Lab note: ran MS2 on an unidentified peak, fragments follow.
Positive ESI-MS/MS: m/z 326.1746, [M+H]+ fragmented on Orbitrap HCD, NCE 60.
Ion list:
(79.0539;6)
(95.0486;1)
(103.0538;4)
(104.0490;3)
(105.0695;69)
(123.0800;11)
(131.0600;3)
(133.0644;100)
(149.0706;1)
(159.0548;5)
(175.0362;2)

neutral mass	325.1678
precursor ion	C20H24NO3+
fragments	133.0644 C9H9O+, 123.0800 C8H11O+, 105.0695 C8H9+
formula	C20H23NO3
rdbe	10
class	Isoquinolines and derivatives
groups	amide; methoxy; benzene ring
smiles	COc1cc2c(cc1OC)CN(C(=O)c1cccc(C)c1C)CC2
